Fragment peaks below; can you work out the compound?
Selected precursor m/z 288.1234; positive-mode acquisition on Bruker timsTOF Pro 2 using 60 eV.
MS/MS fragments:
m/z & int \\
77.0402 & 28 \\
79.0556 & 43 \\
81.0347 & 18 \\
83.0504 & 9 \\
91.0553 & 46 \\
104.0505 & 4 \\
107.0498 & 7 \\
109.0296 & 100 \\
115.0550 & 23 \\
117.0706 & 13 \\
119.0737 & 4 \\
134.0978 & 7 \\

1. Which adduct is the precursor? [M+H]+
2. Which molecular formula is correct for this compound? C16H17NO4
3. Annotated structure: c1(C(CC)(NC(=O)c2coc(C)c2)C(=O)O)ccccc1
